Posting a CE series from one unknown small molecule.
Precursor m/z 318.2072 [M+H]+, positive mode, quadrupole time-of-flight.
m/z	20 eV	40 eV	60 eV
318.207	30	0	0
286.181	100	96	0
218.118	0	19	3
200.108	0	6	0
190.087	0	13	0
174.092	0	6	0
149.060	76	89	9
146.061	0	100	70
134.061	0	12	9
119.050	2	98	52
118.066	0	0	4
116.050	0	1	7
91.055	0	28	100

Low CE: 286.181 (C18H24NO2+) most intense. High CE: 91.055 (C7H7+) most intense.
Elemental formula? C19H27NO3. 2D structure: COCc1ccccc1C(=O)N1CCC(OC2CCCC2)CC1.
